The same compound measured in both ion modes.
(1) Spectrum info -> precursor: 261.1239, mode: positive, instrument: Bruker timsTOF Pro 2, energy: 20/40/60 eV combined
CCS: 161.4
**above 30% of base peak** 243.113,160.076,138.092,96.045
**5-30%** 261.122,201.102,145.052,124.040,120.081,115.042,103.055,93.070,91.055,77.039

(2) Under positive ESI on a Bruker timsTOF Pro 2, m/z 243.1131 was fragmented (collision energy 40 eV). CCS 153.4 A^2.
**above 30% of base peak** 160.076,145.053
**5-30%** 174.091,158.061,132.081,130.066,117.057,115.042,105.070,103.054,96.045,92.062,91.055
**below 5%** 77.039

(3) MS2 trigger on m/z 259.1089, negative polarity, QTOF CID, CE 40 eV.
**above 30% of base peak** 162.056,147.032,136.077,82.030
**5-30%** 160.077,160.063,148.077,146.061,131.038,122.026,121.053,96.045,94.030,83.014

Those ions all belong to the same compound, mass 260.1166 from 261.1239 as [M+H]+; 260.1164 from 243.1131 as [M+H-H2O]+; 260.1162 from 259.1089 as [M-H]-.
formula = C14H16N2O3
fragments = from the [M-H]- precursor, 162.056 C9H8NO2-, 147.032 C8H5NO2-, 136.077 C8H10NO-, 131.038 C8H5NO-, 82.030 C4H4NO-
smiles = CCc1ccc(O)c(NC(=O)Cc2cc(C)on2)c1
